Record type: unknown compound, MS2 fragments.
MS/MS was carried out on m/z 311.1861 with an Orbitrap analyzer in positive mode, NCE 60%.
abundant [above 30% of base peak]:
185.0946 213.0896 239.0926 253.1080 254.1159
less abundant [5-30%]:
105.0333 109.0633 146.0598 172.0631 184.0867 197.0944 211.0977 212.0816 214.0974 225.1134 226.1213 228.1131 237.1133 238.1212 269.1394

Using [M+H]+, the arithmetic 311.1861 - 1.0073 gives 310.1788 Da for M.
My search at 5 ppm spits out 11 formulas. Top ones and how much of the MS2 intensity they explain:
C18H30S2 -0.2 ppm, 41%
C8H20F2N10O -0.4 ppm, 68%
C14H27FO6 -1.1 ppm, 54%
C18H22N4O -1.7 ppm, 100%
C10H24ClFN8 -2.7 ppm, 50%
We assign C18H22N4O, which fits the MS/MS peaks best (-1.7 ppm; RDBE = 10).
Working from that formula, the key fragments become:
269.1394 C15H17N4O+, loss of propene (C3H6)
254.1159 C14H14N4O+, loss of C4H9
253.1080 C14H13N4O+, loss of C4H10
237.1133 C14H13N4+, loss of C4H10O
225.1134 C13H13N4+, loss of C5H10O
185.0946 C11H11N3+, loss of C7H12NO
184.0867 C11H10N3+, loss of C7H13NO
Cleaved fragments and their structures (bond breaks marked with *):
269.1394 *Nc1cc(C)nc2c(-c3ccccc3OC)c(C)nn12
237.1133 *Nc1cc(C)nc2c(-c3ccccc3*)c(C)nn12
It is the C18H22N4O compound drawn as Cc1cc(NC(C)C)n2nc(C)c(-c3ccccc3OC)c2n1.
